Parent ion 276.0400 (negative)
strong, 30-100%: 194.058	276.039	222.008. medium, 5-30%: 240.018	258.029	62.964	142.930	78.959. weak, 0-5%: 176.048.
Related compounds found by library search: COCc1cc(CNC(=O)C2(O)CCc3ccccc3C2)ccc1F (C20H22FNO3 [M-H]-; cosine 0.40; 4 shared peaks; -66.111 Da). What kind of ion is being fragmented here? [M-H]-. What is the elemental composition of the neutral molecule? C6H17NO7P2. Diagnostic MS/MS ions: 78.959 = metaphosphate. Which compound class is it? Organic phosphonic acids and derivatives / Bisphosphonates. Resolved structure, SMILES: NCCCCCC(O)(P(=O)(O)O)P(=O)(O)O. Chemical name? Neridronic acid. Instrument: Orbitrap ID-X. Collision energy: NCE 20.
